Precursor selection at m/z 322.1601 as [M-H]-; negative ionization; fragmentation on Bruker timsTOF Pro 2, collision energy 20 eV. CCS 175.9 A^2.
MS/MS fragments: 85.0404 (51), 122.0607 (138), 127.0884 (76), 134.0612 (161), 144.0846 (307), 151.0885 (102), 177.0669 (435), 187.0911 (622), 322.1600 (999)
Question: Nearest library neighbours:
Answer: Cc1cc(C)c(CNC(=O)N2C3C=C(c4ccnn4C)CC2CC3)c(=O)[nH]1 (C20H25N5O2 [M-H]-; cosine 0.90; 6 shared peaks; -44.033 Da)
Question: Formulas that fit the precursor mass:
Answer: C9H25N9S2 (-0.2 ppm), C16H25N3O2S (+1.9 ppm), C13H23F6NO (-3.1 ppm), C15H30ClNO2S (-3.7 ppm), C11H23F2N7S (-9.3 ppm); 28 CHNOPSFCl formulas within 10 ppm
Question: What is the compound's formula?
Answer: C16H25N3O2S
Question: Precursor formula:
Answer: C16H24N3O2S-
Question: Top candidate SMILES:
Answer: Cc1cc(C)c(CNC(=O)N2CCSC(C(C)C)C2)c(=O)[nH]1
